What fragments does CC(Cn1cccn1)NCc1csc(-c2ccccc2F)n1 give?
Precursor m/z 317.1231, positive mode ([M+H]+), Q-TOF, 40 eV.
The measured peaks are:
70.996 8
122.041 12
165.018 3
192.029 100
220.059 3
CCS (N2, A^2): 172.8
